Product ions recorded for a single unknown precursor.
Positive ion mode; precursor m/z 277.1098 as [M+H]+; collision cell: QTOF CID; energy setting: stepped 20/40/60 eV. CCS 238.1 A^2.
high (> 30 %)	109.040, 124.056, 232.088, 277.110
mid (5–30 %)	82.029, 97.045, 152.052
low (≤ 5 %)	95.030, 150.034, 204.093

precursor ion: C13H14FN4O2+
fragments: 232.088 C12H11FN3O+, 152.052 C8H7FNO+, 124.056 C7H7FN+, 109.040 C5H5N2O+, 97.045 C6H6F+
neutral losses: CH3NO (formamide (or NH3 + CO)) to 232.088
formula: C13H13FN4O2
groups: amide; benzene ring; pyrazole; aryl fluoride
name: 2-(4-fluorophenyl)-2-[(1-methyl-1H-pyrazol-4-yl)formamido]acetamide
smiles: Cn1cc(C(=O)NC(C(N)=O)c2ccc(F)cc2)cn1
